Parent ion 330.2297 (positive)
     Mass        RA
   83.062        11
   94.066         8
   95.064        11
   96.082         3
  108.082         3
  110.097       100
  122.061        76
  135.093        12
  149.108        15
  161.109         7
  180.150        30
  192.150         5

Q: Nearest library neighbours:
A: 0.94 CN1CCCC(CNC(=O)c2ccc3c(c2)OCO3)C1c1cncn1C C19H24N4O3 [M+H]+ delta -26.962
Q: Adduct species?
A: [M+H]+
Q: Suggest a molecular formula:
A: C18H27N5O
Q: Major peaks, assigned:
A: 180.150 C10H18N3+; 122.061 C7H8NO+; 110.097 C7H12N+
Q: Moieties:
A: amide; tertiary amine; piperidine; imidazole
Q: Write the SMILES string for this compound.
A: Cc1ccc(C(=O)NCC2CCCN(C)C2c2cncn2C)n1C
Q: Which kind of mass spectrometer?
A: Bruker timsTOF Pro 2
Q: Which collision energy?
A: 40 eV
Q: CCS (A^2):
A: 183.3
